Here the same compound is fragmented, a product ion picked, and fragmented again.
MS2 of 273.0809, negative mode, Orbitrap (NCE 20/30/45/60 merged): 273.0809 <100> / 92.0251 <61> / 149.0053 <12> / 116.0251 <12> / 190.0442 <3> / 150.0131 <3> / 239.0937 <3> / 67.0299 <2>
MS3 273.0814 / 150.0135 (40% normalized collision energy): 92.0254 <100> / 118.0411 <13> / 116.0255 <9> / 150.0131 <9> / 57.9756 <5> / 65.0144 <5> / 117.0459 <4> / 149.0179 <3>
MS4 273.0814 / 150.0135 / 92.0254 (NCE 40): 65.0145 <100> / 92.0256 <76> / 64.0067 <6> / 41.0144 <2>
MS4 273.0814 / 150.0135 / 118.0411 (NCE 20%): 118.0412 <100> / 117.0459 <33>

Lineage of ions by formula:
C13H13N4OS-, minus C7H9NO gives C6H4N3S-, minus C2H2S gives C4H2N3-
C13H13N4OS-, minus C7H9NO gives C6H4N3S-, minus S gives C6H4N3-
Adduct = [M-H]-
Formula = C13H14N4OS
Smiles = C=CCN(C(=O)c1csc(-c2cnc[nH]2)n1)C1CC1
